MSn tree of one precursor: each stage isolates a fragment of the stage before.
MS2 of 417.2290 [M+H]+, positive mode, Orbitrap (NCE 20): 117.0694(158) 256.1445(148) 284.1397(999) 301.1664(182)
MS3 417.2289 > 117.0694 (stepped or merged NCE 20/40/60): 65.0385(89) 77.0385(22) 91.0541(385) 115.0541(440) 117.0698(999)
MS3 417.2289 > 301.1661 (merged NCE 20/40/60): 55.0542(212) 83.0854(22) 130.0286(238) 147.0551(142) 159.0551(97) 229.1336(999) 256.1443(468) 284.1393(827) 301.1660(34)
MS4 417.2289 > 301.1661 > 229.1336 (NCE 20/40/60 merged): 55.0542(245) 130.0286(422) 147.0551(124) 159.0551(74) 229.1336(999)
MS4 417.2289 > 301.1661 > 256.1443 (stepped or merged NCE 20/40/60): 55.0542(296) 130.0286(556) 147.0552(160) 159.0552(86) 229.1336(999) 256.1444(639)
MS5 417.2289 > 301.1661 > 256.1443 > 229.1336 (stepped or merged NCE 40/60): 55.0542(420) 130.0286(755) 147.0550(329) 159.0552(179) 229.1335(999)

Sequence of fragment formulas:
C25H29N4O2+ -(C16H20N4O2)-> C9H9+
C25H29N4O2+ -(C9H8)-> C16H21N4O2+ -(CH3NO)-> C15H18N3O+ -(CHN)-> C14H17N2O+
- MolecularFormula: C25H28N4O2
- Top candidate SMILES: O=C(Cn1nc(N2CCCCCC2)c2ccccc2c1=O)NC1CCc2ccccc21
- What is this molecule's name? 2-[4-(AZEPAN-1-YL)-1-OXO-1,2-DIHYDROPHTHALAZIN-2-YL]-N-(2,3-DIHYDRO-1H-INDEN-1-YL)ACETAMIDE
